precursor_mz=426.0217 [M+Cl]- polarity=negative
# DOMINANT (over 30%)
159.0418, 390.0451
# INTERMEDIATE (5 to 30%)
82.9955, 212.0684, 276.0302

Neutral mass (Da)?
391.0524
Empirical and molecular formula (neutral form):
C16H16F3NO3S2
Top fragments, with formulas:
390.0451 C16H15F3NO3S2-
Resolved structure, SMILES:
c1ccc(C2(NS(=O)(=O)c3ccc(C(F)(F)F)cc3)CCOCC2)s1
Which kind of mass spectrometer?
Orbitrap ID-X
CE:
merged NCE 15/20/60
